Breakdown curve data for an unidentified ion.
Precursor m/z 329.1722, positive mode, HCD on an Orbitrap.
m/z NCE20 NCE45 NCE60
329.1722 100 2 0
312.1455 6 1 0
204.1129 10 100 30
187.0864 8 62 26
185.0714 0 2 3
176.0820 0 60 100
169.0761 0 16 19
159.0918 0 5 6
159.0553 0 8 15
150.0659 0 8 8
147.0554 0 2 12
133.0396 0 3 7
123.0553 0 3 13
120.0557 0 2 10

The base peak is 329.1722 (C16H21N6O2+) when the collision energy is low and 176.0820 (C9H10N3O+) when it is high.
- Which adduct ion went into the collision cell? [M+H]+
- Annotate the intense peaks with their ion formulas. 204.1129 C11H14N3O+; 187.0864 C11H11N2O+; 176.0820 C9H10N3O+; 169.0761 C11H9N2+; 159.0553 C9H7N2O+; 147.0554 C8H7N2O+; 123.0553 C6H7N2O+
- Molecular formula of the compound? C16H20N6O2
- Best-matching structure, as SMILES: CNC(=O)c1ccn(C2CCCN(c3ccncc3C(N)=O)C2)n1
